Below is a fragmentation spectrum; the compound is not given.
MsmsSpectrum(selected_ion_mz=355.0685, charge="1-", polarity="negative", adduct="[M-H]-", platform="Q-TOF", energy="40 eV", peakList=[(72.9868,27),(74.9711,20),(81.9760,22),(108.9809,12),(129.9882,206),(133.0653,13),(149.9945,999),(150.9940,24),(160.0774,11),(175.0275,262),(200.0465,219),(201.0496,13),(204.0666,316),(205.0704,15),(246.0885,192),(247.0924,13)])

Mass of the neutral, [M-H]- basis: 355.0685 + 1.0073 = 356.0758 Da
How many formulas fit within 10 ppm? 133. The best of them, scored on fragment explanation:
C15H18FN2O3PS -0.6 ppm, 100%
C14H14F2N4O3S +0.9 ppm, 100%
C16H18ClFN2O2S -1.1 ppm, 100%
C12H16F4N4S2 +1.5 ppm, 99%
Coverage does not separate C14H14F2N4O3S from C15H18FN2O3PS; the formula is C14H14F2N4O3S (+0.9 ppm, RDBE 9).
Taking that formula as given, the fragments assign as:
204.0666 C11H10NO3-, loss of C3H3F2N3S
129.9882 C3HFN3S-, loss of C11H12FNO3
Interpreted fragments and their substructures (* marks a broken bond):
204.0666 *C(=O)CNC(=O)c1ccccc1OCC
Note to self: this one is CCOc1ccccc1C(=O)NCC(=O)Nc1nnc(C(F)F)s1, C14H14F2N4O3S.
